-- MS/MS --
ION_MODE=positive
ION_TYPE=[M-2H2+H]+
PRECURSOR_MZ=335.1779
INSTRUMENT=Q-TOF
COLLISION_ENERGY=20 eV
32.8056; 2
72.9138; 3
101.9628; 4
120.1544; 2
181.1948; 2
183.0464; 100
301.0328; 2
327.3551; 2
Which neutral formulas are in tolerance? C18H27FN2O3 (+4.0 ppm), C11H30N8S2 (-4.6 ppm), C16H27ClN6 (+9.9 ppm); 31 CHNOPSFCl formulas within 10 ppm. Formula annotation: C18H27FN2O3. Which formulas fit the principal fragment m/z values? 183.0464 C9H8FO3+. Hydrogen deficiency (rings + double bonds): 6. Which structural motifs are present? amide; methoxy; tertiary amine; benzene ring; aryl fluoride. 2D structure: COc1ccc(F)c(C(=O)NC(C)CN2CCCCCC2)c1OC.
